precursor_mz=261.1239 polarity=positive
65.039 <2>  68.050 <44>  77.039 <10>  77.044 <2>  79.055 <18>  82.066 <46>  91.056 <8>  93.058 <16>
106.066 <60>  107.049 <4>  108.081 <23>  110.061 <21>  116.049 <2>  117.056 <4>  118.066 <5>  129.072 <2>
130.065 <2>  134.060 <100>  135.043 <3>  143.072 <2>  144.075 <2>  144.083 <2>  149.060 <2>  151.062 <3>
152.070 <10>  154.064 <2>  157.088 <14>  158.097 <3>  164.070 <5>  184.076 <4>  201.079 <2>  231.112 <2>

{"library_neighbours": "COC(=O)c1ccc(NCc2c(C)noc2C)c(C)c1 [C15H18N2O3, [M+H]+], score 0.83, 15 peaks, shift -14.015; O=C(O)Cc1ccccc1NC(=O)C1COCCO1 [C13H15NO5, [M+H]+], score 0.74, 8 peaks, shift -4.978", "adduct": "[M+H]+", "neutral_mass": "260.1161", "formula": "C14H16N2O3", "smiles": "Cc1cc(C(=O)O)ccc1NCc1c(C)noc1C", "instrument": "Bruker timsTOF Pro 2", "collision_energy": "40 eV", "ccs": "164.6"}
